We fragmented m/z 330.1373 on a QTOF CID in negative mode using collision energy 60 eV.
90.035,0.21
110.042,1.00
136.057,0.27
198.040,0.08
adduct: [M-H]-
neutral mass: 331.1445
candidate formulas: C16H18FN5O2 (+0.4 ppm), C10H20F3N5O4 (-6.5 ppm), C11H24F2N3O4P (-8.1 ppm); 42 CHNOPSFCl formulas within 10 ppm
formula: C16H18FN5O2
fragments: 136.057 C8H7FN-, 110.042 C6H5FN-, 90.035 C6H4N-
groups: amide; lactam; benzene ring; aryl fluoride
smiles: C1CCC(n2cc(CNC(C)=O)nn2)C(=O)N1c1cccc(F)c1
